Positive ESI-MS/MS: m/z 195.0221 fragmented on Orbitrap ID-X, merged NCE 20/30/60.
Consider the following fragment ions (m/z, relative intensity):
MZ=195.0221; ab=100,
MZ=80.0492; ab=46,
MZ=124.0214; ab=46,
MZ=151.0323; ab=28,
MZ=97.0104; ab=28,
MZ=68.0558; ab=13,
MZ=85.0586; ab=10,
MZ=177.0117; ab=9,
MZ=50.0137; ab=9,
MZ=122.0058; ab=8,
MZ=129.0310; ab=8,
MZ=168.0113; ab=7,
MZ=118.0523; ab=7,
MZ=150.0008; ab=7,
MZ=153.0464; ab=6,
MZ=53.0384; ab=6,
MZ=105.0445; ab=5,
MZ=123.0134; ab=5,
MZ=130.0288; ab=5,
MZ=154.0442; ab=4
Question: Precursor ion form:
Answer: [M+H]+
Question: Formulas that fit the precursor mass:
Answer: C8H6N2O2S (-0.9 ppm), C7H8ClFO3 (+1.2 ppm), C8H3F5 (-3.4 ppm); 5 CHNOPSFCl formulas within 5 ppm
Question: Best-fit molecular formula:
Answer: C8H6N2O2S
Question: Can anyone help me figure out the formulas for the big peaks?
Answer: 177.0117 C8H5N2OS+, 151.0323 C7H7N2S+
Question: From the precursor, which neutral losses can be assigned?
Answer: H2O (water) to 177.0117; CO2 (carbon dioxide) to 151.0323
Question: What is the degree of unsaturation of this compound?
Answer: 7
Question: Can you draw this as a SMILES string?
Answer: O=C(O)c1ccc(-c2cn[nH]c2)s1
Question: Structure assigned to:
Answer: 5-(1H-Pyrazol-4-yl)thiophene-2-carboxylic Acid
